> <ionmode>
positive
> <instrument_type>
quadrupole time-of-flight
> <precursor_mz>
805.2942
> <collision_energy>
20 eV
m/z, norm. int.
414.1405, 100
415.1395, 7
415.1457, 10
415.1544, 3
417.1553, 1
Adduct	[2M+Na]+
Formula	C20H20F3N3O2
